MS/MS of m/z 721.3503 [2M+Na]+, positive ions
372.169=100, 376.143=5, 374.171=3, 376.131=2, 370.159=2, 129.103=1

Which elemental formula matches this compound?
C21H23N3O2
Top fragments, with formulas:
372.169 C21H23N3NaO2+
RDBE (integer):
12
Any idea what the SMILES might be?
CN1CCc2ccc(NCC(=O)N3CCCc4ccccc43)cc2C1=O
MS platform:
Bruker timsTOF Pro 2
CE:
40 eV
Collision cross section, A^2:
266.1
